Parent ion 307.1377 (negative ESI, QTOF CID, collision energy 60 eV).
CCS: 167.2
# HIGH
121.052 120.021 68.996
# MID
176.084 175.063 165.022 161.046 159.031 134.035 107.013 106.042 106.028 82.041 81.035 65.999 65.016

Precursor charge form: [M-H]-. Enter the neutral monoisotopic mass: 308.1460. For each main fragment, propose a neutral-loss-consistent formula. 161.046 C7H5N4O-; 121.052 C5H5N4-; 120.021 C5H2N3O-; 82.041 C3H4N3-; 68.996 CF3-. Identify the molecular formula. C12H19F3N4O2. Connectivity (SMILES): C(O)Cn1ncc(C(=O)NC(C(C)(C)C)C(F)(F)F)c1N. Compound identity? 5-amino-1-(2-hydroxyethyl)-N-(1,1,1-trifluoro-3,3-dimethylbutan-2-yl)-1H-pyrazole-4-carboxamide.
